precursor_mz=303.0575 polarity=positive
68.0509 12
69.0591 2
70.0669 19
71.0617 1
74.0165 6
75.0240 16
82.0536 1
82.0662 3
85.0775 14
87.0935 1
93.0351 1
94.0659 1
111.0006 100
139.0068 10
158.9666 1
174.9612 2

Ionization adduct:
[M+H]+
Predicted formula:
C12H15ClN2O3S
Annotated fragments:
85.0775 C4H9N2+, 75.0240 C6H3+, 70.0669 C4H8N+
Unsaturation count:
6
What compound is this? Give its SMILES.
NC1CCN(C(=O)CS(=O)(=O)c2ccc(Cl)cc2)C1
Instrument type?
Bruker timsTOF Pro 2
Energy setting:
60 eV
CCS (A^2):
169.0
